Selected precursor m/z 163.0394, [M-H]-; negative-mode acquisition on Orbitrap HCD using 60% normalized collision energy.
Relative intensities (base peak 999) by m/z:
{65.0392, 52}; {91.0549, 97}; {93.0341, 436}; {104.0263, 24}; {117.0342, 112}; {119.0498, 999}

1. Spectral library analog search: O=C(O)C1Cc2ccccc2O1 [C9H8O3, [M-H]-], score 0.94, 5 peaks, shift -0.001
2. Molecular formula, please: C9H8O3
3. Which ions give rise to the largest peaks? 119.0498 C8H7O-; 117.0342 C8H5O-; 93.0341 C6H5O-
4. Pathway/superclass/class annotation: Shikimates and Phenylpropanoids / Phenylpropanoids (C6-C3) / Cinnamic acids and derivatives
5. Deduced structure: O=C(O)C=Cc1ccc(O)cc1
6. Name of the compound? p-coumaric acid
